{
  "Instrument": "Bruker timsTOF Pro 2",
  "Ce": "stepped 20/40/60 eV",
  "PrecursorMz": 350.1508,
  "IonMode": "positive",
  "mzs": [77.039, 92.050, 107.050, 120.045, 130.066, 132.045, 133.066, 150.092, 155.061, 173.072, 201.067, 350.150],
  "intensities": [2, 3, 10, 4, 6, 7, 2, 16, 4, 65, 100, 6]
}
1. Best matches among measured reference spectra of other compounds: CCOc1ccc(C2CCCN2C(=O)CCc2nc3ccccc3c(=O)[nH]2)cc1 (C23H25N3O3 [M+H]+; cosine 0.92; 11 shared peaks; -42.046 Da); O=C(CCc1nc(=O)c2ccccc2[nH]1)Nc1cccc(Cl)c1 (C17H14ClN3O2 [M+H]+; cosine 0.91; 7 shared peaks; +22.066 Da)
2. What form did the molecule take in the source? [M+H]+
3. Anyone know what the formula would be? C20H19N3O3
4. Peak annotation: 201.067 C11H9N2O2+; 173.072 C10H9N2O+; 150.092 C9H12NO+
5. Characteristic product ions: 77.039 = phenyl
6. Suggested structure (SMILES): c1ccccc1OC1CN(C(=O)CCc2nc3ccccc3c(=O)[nH]2)C1
